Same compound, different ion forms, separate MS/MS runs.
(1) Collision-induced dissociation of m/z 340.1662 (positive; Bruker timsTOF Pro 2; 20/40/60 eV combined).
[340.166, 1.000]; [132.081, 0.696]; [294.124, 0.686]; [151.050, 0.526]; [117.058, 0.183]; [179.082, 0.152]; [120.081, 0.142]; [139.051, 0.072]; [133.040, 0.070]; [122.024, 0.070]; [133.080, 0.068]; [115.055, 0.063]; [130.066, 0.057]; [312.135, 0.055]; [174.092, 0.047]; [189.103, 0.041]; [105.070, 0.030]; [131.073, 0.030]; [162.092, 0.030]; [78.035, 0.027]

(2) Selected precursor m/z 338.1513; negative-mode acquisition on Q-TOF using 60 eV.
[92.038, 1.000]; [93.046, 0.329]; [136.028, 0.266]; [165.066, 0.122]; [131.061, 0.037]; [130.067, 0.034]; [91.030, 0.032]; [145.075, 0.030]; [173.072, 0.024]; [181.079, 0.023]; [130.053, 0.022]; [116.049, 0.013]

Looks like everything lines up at 339.1589 from 340.1662 as [M+H]+, 339.1586 from 338.1513 as [M-H]- neutral.
formula	C19H21N3O3
fragments	from the [M-H]- precursor, 165.066 C8H9N2O2-; 136.028 C6H4N2O2-; 131.061 C8H7N2-; 93.046 C5H5N2-; 92.038 C5H4N2-
smiles	c1(N2CCc3c(cccc3NC(C)=O)C2)ccc(C(=O)OCC)cn1
